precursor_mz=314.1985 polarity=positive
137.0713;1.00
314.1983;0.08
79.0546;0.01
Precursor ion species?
[M+H]+
What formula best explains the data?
C17H23N5O
Candidate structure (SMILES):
c1(C(=O)N2CCN(Cc3ccccn3)CC2)c(C)nn(C)c1C
Instrument:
Bruker timsTOF Pro 2
Which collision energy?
stepped 20/40/60 eV
CCS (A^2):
178.7
